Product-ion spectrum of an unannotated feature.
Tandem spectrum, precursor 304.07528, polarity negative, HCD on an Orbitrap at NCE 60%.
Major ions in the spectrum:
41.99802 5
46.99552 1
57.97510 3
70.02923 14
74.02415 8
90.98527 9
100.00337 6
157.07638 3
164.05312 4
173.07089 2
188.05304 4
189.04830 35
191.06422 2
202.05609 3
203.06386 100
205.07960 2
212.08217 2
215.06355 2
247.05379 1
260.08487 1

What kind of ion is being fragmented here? [M-H]-. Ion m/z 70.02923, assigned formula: C3H4NO-. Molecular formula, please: C14H15N3O3S. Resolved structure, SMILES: C1CCCc2cc3c(N)c(C(=O)NCC(=O)O)sc3nc21.
